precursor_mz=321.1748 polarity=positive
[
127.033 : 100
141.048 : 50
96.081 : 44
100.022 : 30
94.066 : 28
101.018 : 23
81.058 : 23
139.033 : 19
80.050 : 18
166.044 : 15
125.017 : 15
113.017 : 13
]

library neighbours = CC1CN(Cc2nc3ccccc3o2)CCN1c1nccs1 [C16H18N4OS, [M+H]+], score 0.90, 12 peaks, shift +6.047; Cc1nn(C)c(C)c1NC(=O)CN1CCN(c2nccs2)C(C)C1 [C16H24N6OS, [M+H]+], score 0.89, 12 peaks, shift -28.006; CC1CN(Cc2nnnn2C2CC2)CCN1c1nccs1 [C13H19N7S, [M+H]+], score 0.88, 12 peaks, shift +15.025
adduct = [M+H]+
candidate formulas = C17H30Cl2O (+0.5 ppm), C16H24N4OS (+1.4 ppm), C15H26ClFN2O2 (+2.6 ppm), C13H22F6N2 (-3.7 ppm); 27 CHNOPSFCl formulas within 10 ppm
formula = C16H24N4OS
fragments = 141.048 C6H9N2S+, 139.033 C6H7N2S+, 127.033 C5H7N2S+, 101.018 C3H5N2S+, 96.081 C6H10N+, 94.066 C6H8N+, 81.058 C5H7N+, 80.050 C5H6N+
rdbe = 7
groups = tertiary amine; piperazine; thiazole
smiles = CC1CN(Cc2ncc(C(C)(C)C)o2)CCN1c1nccs1
instrument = Bruker timsTOF Pro 2
collision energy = 60 eV
ccs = 182.2
